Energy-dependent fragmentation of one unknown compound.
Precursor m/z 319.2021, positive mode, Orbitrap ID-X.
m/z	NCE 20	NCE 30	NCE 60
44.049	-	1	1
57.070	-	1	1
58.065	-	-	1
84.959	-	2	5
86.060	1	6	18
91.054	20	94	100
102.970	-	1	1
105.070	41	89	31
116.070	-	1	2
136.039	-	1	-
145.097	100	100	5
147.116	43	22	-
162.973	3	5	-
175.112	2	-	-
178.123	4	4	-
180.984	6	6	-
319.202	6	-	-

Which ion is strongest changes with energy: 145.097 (C6H13N2O2+) at the low end, 91.054 (C7H7+) at the high end.
Q: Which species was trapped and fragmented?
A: [M+H]+
Q: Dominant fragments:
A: 147.116 C11H15+; 145.097 C6H13N2O2+; 105.070 C8H9+; 91.054 C7H7+; 86.060 C4H8NO+
Q: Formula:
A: C18H26N2O3
Q: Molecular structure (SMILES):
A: CNC(=O)C1CN(C(=O)C(Cc2ccccc2)C(C)C)CCO1
